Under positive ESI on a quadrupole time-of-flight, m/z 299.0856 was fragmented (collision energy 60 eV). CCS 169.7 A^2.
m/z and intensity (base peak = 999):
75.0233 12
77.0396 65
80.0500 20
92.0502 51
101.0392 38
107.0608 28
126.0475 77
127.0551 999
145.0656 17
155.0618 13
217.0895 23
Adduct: [M+H]+
Formula: C16H14N2O2S
Smiles: c12ccccc1cc(S(=O)(=O)NCc1ccccn1)cc2
